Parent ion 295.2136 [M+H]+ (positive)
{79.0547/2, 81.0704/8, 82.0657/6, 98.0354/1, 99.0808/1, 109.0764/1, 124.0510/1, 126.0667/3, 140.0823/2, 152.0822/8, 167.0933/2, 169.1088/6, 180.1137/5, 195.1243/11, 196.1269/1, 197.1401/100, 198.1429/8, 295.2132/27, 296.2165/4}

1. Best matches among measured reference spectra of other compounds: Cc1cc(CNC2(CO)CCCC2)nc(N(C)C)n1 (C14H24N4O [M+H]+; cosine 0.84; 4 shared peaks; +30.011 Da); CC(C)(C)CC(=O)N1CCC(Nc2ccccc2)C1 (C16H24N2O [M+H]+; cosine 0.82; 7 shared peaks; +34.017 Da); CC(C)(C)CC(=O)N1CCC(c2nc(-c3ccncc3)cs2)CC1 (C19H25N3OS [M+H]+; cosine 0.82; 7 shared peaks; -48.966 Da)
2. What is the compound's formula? C15H26N4O2
3. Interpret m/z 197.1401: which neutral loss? C6H10O
4. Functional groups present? amide, piperidine
5. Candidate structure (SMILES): CC(C)CCC(=O)N1CCC(c2n[nH]c(=O)n2CC)CC1
6. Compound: 4-ethyl-3-[1-(4-methylpentanoyl)piperidin-4-yl]-4,5-dihydro-1H-1,2,4-triazol-5-one
7. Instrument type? Bruker timsTOF Pro 2
8. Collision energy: stepped 20/40/60 eV
9. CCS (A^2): 178.8
